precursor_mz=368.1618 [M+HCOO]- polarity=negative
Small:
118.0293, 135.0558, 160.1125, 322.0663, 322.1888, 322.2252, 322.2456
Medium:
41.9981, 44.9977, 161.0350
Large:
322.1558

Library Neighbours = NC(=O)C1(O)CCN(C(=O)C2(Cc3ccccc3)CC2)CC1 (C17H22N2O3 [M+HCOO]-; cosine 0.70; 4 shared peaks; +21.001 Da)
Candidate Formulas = C19H21N3O2 (+0.7 ppm), C12H21N9S (-1.4 ppm), C9H19F2N9O2 (+1.9 ppm), C14H24F3N3S (-2.2 ppm); 16 CHNOPSFCl formulas within 5 ppm
Formula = C19H21N3O2
Diagnostic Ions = 41.9981 = cyanate
Groups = amide; urea; benzene ring
Smiles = CC1(C)CN(C(=O)Nc2cccc(C(N)=O)c2)C1c1ccccc1
Instrument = Orbitrap ID-X
Collision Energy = NCE 15/20/60 merged
